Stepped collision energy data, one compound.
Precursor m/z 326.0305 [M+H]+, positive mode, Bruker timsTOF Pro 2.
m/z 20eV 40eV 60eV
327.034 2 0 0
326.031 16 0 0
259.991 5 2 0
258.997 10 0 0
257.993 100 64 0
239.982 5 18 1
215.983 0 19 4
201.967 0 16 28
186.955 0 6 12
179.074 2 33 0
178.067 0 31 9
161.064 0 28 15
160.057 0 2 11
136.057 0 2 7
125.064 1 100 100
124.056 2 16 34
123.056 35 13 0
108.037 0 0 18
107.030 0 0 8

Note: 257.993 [C10H10BrFNO+] is the top peak at low CE, replaced by 125.064 [C7H8FN+] once the energy is high.
{"fragments": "257.993 C10H10BrFNO+, 239.982 C10H8BrFN+, 215.983 C8H8BrFN+, 201.967 C7H6BrFN+, 186.955 C7H5BrF+, 179.074 C10H10FNO+, 178.067 C10H9FNO+, 161.064 C10H8FN+", "formula": "C13H13BrFN3O", "smiles": "C(Cn1cccn1)C(=O)Nc1cc(Br)c(F)cc1C"}
